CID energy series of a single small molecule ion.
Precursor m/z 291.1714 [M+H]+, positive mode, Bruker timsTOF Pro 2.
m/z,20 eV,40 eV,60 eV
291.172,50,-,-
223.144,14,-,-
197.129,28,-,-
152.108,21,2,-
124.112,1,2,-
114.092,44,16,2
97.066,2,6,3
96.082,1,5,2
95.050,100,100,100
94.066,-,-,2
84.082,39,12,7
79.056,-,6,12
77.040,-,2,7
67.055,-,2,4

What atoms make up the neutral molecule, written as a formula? C16H22N2O3. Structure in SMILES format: N(C(=O)NC1CC2CCC1O2)(C1CC1)C(C)c1ccco1.
